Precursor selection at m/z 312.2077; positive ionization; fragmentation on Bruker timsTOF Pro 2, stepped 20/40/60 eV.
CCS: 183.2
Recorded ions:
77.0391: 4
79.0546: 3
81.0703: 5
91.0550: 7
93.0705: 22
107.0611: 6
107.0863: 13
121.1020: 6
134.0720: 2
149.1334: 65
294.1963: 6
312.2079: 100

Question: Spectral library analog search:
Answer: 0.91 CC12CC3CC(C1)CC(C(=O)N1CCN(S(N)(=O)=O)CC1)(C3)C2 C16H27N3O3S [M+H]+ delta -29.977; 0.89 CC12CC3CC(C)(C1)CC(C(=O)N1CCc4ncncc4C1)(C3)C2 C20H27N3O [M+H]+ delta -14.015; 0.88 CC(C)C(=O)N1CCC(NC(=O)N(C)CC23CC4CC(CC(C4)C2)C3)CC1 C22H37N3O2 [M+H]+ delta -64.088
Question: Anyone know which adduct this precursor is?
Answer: [M+H]+
Question: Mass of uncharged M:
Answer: 311.1998
Question: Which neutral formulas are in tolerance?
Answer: C11H27ClFN7 (+1.2 ppm), C19H25N3O (+2.1 ppm), C11H29N5O3S (+4.2 ppm), C15H31ClFNO2 (-7.4 ppm), C13H30ClN3O3 (+9.2 ppm); 16 CHNOPSFCl formulas within 10 ppm
Question: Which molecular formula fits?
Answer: C19H25N3O
Question: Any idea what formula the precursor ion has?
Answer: C19H26N3O+
Question: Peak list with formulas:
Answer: 294.1963 C19H24N3+; 149.1334 C11H17+; 121.1020 C9H13+; 107.0863 C8H11+; 107.0611 C6H7N2+; 93.0705 C7H9+
Question: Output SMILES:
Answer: CC12CC3CC(C1)CC(C(=O)N1CCc4ncncc4C1)(C3)C2
